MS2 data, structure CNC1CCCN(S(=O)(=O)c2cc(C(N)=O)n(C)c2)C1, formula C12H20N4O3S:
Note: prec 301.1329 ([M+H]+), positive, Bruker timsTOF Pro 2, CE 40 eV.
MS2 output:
[139.051/100  187.018/88 [C6H7N2O3S+]  123.056/9 [C6H7N2O+]  78.035/7 [C5H4N+]]
